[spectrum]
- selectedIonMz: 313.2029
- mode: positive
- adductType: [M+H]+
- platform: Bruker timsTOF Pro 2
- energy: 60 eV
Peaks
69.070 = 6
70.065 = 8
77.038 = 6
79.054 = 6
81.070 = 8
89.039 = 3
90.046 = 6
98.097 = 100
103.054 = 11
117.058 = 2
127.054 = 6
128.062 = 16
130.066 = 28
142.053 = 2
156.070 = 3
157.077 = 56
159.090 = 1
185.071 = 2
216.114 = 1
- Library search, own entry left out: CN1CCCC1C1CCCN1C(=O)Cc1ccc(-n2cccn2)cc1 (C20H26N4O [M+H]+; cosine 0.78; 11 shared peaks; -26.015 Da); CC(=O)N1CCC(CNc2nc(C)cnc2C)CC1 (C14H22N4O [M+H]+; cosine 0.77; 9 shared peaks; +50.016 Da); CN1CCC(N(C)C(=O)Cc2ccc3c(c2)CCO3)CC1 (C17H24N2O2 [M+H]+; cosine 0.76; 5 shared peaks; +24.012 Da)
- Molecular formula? C18H24N4O
- Formula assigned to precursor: C18H25N4O+
- Fragment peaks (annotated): 157.077 C10H9N2+, 130.066 C9H8N+, 103.054 C8H7+, 98.097 C6H12N+, 81.070 C6H9+
- Inferred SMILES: CN(C(=O)Cc1ccc(-n2cccn2)cc1)C1CCCNCC1
